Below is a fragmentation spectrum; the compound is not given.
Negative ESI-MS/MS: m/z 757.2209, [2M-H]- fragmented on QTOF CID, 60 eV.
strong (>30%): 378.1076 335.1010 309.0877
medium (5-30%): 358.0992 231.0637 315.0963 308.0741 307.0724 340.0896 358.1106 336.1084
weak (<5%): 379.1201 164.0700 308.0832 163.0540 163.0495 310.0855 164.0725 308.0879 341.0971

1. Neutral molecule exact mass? 379.1144
2. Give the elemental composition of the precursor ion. C36H31F6N6O6-
3. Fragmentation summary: 378.1076 C18H15F3N3O3-, 335.1010 C17H14F3N2O2-
4. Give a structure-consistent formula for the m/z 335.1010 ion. C17H14F3N2O2-
5. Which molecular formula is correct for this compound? C18H16F3N3O3
6. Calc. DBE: 11
7. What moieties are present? amide; lactam; benzene ring; pyridine; piperazine; trifluoromethyl
8. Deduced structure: c1cc(C(F)(F)F)ccc1C1C(=O)NCCN1C(=O)c1cc(C)nc(O)c1
